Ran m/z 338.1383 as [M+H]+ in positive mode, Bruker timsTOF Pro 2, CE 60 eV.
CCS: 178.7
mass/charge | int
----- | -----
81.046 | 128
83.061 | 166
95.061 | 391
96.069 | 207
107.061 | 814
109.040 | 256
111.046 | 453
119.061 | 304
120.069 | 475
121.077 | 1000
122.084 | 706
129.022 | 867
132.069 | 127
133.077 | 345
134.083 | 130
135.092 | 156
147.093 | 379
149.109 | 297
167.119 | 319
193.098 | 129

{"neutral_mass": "337.1306", "precursor_ion": "C15H21ClN5O2+", "formula": "C15H20ClN5O2", "smiles": "c1cn(C)c(C2OCCCC2C(=O)NCc2nn(C)cc2Cl)n1", "name": "(2R,3R)-N-[(4-chloro-1-methyl-1H-pyrazol-3-yl)methyl]-2-(1-methyl-1H-imidazol-2-yl)oxane-3-carboxamide"}
